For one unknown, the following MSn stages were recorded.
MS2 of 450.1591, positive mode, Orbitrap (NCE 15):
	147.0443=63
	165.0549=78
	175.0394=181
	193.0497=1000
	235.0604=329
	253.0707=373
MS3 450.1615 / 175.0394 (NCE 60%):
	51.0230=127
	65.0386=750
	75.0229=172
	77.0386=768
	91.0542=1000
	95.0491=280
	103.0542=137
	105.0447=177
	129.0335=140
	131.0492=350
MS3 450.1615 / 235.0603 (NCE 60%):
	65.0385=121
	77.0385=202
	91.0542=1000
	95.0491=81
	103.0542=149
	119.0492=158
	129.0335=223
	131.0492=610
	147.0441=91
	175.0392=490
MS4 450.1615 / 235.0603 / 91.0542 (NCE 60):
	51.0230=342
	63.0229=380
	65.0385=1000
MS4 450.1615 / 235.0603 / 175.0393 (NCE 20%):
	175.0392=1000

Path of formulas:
C18H28NO12+, minus C8H21NO9 gives C10H7O3+
C18H28NO12+, minus C6H17NO7 gives C12H11O5+, minus C5H4O5 gives C7H7+
C18H28NO12+, minus C6H17NO7 gives C12H11O5+, minus C2H4O2 gives C10H7O3+
1. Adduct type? [M+NH4]+
2. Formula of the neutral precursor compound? C18H24O12
3. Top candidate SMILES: O1C(CO)C(O)C(O)C(O)C1OC1OC=C(C(=O)O)C2C(O)C=C(COC(C)=O)C12
4. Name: Asperulosidic acid
